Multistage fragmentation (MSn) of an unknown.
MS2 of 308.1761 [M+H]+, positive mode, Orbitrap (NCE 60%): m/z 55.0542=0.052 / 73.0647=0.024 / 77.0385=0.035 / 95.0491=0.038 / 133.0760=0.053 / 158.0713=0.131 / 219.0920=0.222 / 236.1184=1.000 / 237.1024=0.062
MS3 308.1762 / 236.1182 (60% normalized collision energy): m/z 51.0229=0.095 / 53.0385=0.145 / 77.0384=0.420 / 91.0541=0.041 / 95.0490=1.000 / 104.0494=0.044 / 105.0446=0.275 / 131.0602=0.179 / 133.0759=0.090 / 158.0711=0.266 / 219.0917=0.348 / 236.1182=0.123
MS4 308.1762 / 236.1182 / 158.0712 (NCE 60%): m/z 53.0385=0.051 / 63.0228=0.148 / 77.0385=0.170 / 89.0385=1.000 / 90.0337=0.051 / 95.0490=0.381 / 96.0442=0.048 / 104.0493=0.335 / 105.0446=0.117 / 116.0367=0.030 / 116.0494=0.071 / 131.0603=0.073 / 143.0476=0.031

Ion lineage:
C19H22N3O+, minus C4H8O gives C15H14N3+, minus C6H6 gives C9H8N3+
Formula	C19H21N3O
Smiles	Cc1ccc2nc(NC(C)(C)CO)nc(-c3ccccc3)c2c1
